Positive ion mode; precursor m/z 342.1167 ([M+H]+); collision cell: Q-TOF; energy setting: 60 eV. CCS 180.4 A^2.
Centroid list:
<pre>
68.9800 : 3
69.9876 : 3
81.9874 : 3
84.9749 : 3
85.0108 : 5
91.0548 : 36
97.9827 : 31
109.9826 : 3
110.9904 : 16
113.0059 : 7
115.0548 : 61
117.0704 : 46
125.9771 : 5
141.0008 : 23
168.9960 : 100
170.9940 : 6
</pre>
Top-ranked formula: C19H19NO3S. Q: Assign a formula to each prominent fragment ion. 168.9960 C7H5O3S+; 141.0008 C6H5O2S+; 117.0704 C9H9+; 115.0548 C9H7+; 113.0059 C5H5OS+; 110.9904 C5H3OS+; 97.9827 C4H2OS+; 91.0548 C7H7+. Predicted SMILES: c1ccc2c(c1)CC(N(C(=O)c1ccc(C(=O)OC)s1)C1CC1)C2.
